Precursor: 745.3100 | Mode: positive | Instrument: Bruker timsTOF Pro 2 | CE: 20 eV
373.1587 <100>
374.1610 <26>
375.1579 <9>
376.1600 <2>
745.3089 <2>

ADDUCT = [2M+H]+
FORMULA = C20H24N2O3S
